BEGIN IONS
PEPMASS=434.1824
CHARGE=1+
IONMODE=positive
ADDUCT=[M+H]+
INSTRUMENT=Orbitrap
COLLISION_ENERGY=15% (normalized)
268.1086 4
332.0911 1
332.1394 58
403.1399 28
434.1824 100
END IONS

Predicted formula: C23H23N5O4. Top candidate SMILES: c1(C(=O)NCC2CCCC23NC(=O)NC3=O)cc(-c2ccc(C)cc2)nc2onc(C)c12.
